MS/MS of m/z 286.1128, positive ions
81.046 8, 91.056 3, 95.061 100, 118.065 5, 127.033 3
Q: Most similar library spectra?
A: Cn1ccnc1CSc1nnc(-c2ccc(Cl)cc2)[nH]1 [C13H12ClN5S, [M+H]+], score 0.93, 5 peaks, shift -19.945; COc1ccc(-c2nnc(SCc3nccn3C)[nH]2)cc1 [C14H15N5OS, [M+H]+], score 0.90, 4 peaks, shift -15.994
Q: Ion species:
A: [M+H]+
Q: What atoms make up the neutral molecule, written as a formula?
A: C14H15N5S
Q: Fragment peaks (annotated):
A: 95.061 C5H7N2+; 91.056 C7H7+; 81.046 C4H5N2+
Q: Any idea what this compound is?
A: 3-{[(1-methyl-1H-imidazol-2-yl)methyl]sulfanyl}-5-(4-methylphenyl)-4H-1,2,4-triazole
Q: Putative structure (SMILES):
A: Cc1ccc(-c2nnc(SCc3nccn3C)[nH]2)cc1
Q: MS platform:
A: Bruker timsTOF Pro 2
Q: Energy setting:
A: 60 eV
Q: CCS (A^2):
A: 168.5
